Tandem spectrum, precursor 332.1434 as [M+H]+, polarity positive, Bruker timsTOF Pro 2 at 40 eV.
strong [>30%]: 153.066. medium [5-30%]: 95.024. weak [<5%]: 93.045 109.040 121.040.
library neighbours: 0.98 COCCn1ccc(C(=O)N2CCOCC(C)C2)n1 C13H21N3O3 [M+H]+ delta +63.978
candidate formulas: C14H22FN3O3S (-1.4 ppm), C17H21N3O2S (+2.0 ppm), C11H21ClF3N5O (-7.7 ppm); 53 CHNOPSFCl formulas within 10 ppm
formula: C17H21N3O2S
fragments: 153.066 C7H9N2O2+, 121.040 C6H5N2O+, 95.024 C4H3N2O+
smiles: COCCn1ccc(C(=O)N2CC(C)(C)Sc3ccccc32)n1
